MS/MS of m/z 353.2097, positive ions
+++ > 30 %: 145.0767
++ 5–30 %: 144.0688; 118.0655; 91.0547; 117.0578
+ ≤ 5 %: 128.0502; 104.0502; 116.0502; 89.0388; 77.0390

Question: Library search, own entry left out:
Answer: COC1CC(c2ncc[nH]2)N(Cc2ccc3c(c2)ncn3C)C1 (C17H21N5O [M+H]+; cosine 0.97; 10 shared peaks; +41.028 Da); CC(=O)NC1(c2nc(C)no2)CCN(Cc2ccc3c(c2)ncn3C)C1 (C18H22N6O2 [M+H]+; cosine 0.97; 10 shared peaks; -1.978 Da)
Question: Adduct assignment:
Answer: [M+H]+
Question: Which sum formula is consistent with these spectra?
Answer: C19H24N6O
Question: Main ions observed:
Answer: 145.0767 C9H9N2+; 144.0688 C9H8N2+; 118.0655 C8H8N+; 117.0578 C8H7N+; 91.0547 C7H7+
Question: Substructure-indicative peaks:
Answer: 91.0547 = benzyl/tropylium
Question: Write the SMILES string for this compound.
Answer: CN1C(=O)CC(CNCc2ccc3c(c2)ncn3C)C1c1nccn1C
Question: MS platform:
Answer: Bruker timsTOF Pro 2
Question: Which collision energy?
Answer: 60 eV
Question: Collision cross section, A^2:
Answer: 181.2
